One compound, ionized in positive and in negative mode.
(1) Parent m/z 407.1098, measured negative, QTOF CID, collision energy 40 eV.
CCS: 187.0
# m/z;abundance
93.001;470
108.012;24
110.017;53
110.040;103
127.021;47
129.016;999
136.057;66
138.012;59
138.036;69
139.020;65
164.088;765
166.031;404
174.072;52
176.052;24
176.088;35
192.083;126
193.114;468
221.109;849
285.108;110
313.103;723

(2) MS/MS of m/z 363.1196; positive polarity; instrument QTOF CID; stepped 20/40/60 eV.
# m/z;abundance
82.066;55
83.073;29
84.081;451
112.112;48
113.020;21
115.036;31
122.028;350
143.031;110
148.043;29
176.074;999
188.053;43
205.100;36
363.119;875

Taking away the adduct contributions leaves 362.1116 from 407.1098 as [M+HCOO]-; 362.1123 from 363.1196 as [M+H]+.
{"formula": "C15H20F2N2O4S", "fragments": "from the [M+HCOO]- precursor, 313.103 C14H18FN2O3S-; 221.109 C12H14FN2O-; 164.088 C10H11FN-; 129.016 C6H3F2O-; 93.001 C2H5O2S-", "smiles": "CCS(=O)(=O)N1CCC(NC(=O)COc2ccc(F)cc2F)CC1"}
